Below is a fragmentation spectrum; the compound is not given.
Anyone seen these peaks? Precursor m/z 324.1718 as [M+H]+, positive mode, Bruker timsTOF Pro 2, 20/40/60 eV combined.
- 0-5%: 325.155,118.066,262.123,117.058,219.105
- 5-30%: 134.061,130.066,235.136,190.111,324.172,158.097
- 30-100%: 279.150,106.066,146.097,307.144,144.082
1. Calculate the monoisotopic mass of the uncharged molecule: 323.1634
2. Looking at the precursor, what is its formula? C19H22N3O2+
3. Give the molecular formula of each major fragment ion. 307.144 C19H19N2O2+, 279.150 C18H19N2O+, 235.136 C17H17N+, 146.097 C10H12N+, 144.082 C10H10N+, 134.061 C8H8NO+, 130.066 C9H8N+, 106.066 C7H8N+
4. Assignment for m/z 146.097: C10H12N+
5. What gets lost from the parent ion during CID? H3N (ammonia) to 307.144, CH3NO (formamide (or NH3 + CO)) to 279.150
6. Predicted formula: C19H21N3O2
7. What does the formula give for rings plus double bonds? 11
8. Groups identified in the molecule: amide; aniline nitrogen; benzene ring
9. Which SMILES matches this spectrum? CC1CC(C(N)=O)c2ccccc2N1Cc1ccc(C(N)=O)cc1
